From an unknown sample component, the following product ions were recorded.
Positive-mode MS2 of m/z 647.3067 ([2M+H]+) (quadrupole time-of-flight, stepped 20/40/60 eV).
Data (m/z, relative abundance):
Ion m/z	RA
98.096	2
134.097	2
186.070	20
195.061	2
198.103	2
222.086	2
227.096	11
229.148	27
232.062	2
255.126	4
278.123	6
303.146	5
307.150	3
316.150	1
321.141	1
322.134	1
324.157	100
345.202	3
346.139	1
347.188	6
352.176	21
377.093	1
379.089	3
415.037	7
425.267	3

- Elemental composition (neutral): C16H17N7O
- Output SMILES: Cn1cnc(-c2ccc(C(=O)Nc3nnc4n3CCCC4)cc2)n1
